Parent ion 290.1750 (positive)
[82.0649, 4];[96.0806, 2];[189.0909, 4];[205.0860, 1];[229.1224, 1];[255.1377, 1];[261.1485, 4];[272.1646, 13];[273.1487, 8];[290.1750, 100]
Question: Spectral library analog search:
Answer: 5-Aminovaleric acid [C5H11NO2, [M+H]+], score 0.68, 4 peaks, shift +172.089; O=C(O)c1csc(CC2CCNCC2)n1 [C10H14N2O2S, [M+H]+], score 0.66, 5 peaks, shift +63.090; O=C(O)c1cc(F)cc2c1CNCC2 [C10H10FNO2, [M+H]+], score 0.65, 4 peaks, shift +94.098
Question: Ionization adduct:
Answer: [M+H]+
Question: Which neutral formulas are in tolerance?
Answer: C17H23NO3 (-0.2 ppm), C7H21F2N7O3 (+1.1 ppm), C10H23N7OS (-2.6 ppm); 8 CHNOPSFCl formulas within 5 ppm
Question: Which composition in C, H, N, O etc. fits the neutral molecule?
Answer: C17H23NO3
Question: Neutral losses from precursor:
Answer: H3N (ammonia) to 273.1487, H2O (water) to 272.1646
Question: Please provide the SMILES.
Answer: COc1cc2c(cc1OC)C(=O)C(CC1CCNCC1)C2
Question: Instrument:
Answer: Orbitrap ID-X
Question: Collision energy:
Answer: NCE 20
